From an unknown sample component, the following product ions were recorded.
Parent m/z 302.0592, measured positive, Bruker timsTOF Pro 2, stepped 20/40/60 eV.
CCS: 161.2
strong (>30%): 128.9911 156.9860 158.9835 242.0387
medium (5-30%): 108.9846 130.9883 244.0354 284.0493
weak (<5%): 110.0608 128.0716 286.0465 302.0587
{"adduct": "[M+H]+", "neutral_mass": "301.0517", "formula": "C13H13ClFNO4", "smiles": "O=C(O)CC1CN(C(=O)c2cc(Cl)ccc2F)CCO1"}
